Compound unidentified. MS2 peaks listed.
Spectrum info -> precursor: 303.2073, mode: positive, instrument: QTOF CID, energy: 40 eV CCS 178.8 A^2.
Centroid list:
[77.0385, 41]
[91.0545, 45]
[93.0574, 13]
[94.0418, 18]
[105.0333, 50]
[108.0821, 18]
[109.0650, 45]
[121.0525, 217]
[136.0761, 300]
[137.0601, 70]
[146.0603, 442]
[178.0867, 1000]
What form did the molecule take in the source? [M+H]+. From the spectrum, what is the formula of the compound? C18H26N2O2. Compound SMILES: COc1ccc(CNC2CCC23CCCC3)cc1NC(C)=O.
